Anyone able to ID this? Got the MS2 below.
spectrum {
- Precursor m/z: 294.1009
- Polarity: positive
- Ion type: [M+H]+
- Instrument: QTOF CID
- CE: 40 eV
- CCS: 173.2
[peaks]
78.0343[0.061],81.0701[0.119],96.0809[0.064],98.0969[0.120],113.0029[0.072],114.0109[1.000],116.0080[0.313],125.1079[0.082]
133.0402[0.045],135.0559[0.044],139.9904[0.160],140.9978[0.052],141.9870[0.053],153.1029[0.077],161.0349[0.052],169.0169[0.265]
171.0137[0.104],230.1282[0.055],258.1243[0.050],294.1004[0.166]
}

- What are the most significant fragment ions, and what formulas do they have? 169.0169 C7H6ClN2O+; 139.9904 C6H3ClNO+; 114.0109 C5H5ClN+
- Molecular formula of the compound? C14H16ClN3O2
- How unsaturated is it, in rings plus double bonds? 8
- Which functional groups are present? amide, lactam, pyridine, piperazine, aryl chloride
- Propose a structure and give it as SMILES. O=C1CN(C(=O)c2ccncc2Cl)C2CCCCC2N1
- Compound: 4-(3-chloropyridine-4-carbonyl)-decahydroquinoxalin-2-one
